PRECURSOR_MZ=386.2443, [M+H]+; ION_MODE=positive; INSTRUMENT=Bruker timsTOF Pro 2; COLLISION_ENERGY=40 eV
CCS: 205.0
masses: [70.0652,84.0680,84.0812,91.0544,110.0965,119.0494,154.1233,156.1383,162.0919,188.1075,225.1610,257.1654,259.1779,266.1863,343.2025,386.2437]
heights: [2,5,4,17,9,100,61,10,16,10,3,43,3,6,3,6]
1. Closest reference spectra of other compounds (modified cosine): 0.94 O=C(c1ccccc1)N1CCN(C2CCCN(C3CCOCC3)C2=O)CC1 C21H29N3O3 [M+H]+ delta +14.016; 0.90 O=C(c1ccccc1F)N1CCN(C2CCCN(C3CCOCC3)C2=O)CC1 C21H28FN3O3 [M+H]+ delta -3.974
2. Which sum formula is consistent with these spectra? C22H31N3O3
3. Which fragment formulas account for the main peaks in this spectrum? 257.1654 C16H21N2O+; 188.1075 C12H14NO+; 162.0919 C10H12NO+; 156.1383 C9H18NO+; 154.1233 C9H16NO+; 119.0494 C8H7O+; 110.0965 C7H12N+; 91.0544 C7H7+
4. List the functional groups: amide, lactam, tertiary amine, benzene ring, piperazine
5. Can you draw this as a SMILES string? Cc1cccc(C(=O)N2CCN(C3CCCN(C4CCOCC4)C3=O)CC2)c1
